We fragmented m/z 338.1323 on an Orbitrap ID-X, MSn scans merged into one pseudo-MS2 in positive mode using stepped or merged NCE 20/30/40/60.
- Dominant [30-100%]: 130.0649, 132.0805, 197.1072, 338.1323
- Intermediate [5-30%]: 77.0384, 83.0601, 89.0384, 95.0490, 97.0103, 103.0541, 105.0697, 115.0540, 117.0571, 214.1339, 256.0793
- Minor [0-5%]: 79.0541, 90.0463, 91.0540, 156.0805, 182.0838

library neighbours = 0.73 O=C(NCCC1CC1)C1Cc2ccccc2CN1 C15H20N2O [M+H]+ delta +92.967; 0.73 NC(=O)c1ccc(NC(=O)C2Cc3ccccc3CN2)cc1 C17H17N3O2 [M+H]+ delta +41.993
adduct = [M+H]+
formula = C19H19N3OS
fragments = 256.0793 C15H14NOS+; 197.1072 C13H13N2+; 132.0805 C9H10N+; 130.0649 C9H8N+; 115.0540 C9H7+; 103.0541 C8H7+; 97.0103 C5H5S+; 83.0601 C4H7N2+
smiles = Cn1cc(C2CN(C(=O)Cc3cccs3)Cc3ccccc32)cn1
